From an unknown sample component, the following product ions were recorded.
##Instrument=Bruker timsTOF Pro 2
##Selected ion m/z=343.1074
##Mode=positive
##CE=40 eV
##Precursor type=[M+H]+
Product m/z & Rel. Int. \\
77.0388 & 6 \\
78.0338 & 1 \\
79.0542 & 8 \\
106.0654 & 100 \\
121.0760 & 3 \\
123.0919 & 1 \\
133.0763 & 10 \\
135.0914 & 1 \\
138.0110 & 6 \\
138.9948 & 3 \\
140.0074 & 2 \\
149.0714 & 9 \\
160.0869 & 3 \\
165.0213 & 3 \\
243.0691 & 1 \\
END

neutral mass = 342.0996
precursor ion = C16H16ClN6O+
diagnostic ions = 77.0388 = phenyl
formula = C16H15ClN6O
rdbe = 12
groups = amide, benzene ring, pyridine, aryl chloride
smiles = Cc1cccnc1CNC(=O)Cn1nnc(-c2ccc(Cl)cc2)n1
name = 2-[5-(4-chlorophenyl)-2H-1,2,3,4-tetrazol-2-yl]-N-[(3-methylpyridin-2-yl)methyl]acetamide
